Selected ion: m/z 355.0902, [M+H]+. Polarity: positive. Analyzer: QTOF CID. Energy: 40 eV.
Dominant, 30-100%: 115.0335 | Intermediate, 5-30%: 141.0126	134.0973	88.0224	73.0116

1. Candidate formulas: C14H18N4O3S2 (+2.5 ppm), C13H21Cl2FN4S (-5.3 ppm), C17H20FO3PS (-7.2 ppm), C8H14F4N4O7 (+8.6 ppm); 127 CHNOPSFCl formulas within 10 ppm
2. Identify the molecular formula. C14H18N4O3S2
3. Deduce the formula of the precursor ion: C14H19N4O3S2+
4. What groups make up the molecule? sulfonamide, urea, benzene ring, thiazole
5. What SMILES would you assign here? Cc1cnc(NC(=O)NCc2ccc(S(=O)(=O)N(C)C)cc2)s1
